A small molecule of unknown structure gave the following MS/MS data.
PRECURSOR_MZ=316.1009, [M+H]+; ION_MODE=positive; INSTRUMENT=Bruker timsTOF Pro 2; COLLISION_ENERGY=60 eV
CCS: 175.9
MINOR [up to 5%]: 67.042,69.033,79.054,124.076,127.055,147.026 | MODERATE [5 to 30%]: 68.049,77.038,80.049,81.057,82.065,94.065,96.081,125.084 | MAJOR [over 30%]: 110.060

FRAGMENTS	125.084 C7H11NO+, 110.060 C6H8NO+, 94.065 C6H8N+, 81.057 C5H7N+, 80.049 C5H6N+
DIAGNOSTIC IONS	77.038 = phenyl
FORMULA	C17H17NO3S
SMILES	CC(C)c1cnc(CS(=O)(=O)c2ccc3ccccc3c2)o1
